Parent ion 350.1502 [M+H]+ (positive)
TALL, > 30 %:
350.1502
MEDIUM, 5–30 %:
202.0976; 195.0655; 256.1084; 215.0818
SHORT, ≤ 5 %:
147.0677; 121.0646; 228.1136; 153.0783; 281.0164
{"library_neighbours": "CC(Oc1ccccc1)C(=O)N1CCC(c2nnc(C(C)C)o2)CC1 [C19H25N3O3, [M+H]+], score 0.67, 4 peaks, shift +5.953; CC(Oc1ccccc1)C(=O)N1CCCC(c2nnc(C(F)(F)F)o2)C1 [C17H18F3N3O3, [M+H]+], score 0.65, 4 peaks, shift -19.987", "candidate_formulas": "C20H19N3O3 (+0.8 ppm), C12H20F5N3O3 (+1.3 ppm), C13H25ClN5O2P (-1.5 ppm), C15H20ClN7O (+3.3 ppm), C17H26ClF2NS (-3.8 ppm); 31 CHNOPSFCl formulas within 5 ppm", "formula": "C20H19N3O3", "fragments": "256.1084 C14H14N3O2+; 202.0976 C11H12N3O+; 147.0677 C9H9NO+", "groups": "amide; benzene ring", "smiles": "Cc1ccc(Oc2ccc(NC(=O)C(C)Oc3ccccc3)cc2)nn1", "instrument": "Orbitrap ID-X", "collision_energy": "NCE 20%"}
